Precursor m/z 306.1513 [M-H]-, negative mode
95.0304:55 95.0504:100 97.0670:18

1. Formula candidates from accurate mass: C17H22FNO3 (+0.7 ppm), C13H21N7S (+2.2 ppm), C15H22ClN5 (+7.2 ppm); 21 CHNOPSFCl formulas within 10 ppm
2. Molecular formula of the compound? C17H22FNO3
3. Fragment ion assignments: 97.0670 C6H9O-, 95.0504 C6H7O-, 95.0304 C6H4F-
4. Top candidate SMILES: O=C(O)C(c1ccc(F)cc1)N1CCC2(O)CCCCC2C1
5. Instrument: Bruker timsTOF Pro 2
6. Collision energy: 60 eV
7. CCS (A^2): 175.2
